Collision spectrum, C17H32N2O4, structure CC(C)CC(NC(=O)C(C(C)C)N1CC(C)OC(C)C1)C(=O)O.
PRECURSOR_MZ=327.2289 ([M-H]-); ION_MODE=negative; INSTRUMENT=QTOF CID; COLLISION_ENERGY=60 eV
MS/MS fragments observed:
130.0867(100) C6H12NO2-
148.0881(21)
82.0292(11)
Ion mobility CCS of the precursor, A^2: 192.7
